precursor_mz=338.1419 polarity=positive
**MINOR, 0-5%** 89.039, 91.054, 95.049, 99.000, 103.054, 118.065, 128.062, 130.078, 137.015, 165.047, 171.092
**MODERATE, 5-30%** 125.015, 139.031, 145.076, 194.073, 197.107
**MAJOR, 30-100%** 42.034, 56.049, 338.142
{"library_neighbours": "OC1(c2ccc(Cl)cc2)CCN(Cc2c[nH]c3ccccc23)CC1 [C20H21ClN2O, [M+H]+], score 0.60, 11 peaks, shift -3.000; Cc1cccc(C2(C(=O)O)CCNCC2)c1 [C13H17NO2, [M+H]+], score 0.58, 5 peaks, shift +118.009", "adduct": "[M+H]+", "candidate_formulas": "C20H20ClN3 (+0.1 ppm), C16H21FN3O2P (-2.7 ppm), C14H24FNO5S (-3.9 ppm), C9H23Cl2F2N7 (-4.1 ppm), C12H18F3N5O3 (-4.6 ppm); 25 CHNOPSFCl formulas within 5 ppm", "formula": "C20H20ClN3", "fragments": "194.073 C11H13ClN+, 56.049 C3H6N+, 42.034 C2H4N+", "rdbe": "12", "class": "Diphenylmethanes", "groups": "secondary amine, benzene ring, piperidine, pyrazole, aryl chloride", "smiles": "Clc1ccc(C2(c3ccc(-c4cn[nH]c4)cc3)CCNCC2)cc1", "instrument": "Orbitrap ID-X, MSn scans merged into one pseudo-MS2", "collision_energy": "stepped or merged NCE 20/40/45/60"}
